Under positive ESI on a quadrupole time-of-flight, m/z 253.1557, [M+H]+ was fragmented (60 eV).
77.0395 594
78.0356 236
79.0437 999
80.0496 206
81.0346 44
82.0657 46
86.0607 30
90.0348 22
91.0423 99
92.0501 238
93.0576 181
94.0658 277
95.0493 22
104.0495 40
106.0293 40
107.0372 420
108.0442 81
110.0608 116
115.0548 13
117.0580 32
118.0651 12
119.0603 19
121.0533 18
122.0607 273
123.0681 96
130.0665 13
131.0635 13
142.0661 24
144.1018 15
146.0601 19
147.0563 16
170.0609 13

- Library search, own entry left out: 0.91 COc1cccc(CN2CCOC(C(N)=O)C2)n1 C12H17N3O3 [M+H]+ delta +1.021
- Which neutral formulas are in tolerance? C10H21FN2O4 (-0.4 ppm), C12H25ClO3 (-3.2 ppm), C13H20N2O3 (+4.1 ppm), C11H17FN6 (-5.7 ppm); 10 CHNOPSFCl formulas within 10 ppm
- Determine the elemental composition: C13H20N2O3
- Top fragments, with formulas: 122.0607 C7H8NO+; 107.0372 C6H5NO+; 94.0658 C6H8N+; 79.0437 C5H5N+; 77.0395 C6H5+
- Propose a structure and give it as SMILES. COc1cccc(CN2CC(OC)CC2CO)n1
- What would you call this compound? [(2S,4S)-4-methoxy-1-[(6-methoxypyridin-2-yl)methyl]pyrrolidin-2-yl]methanol
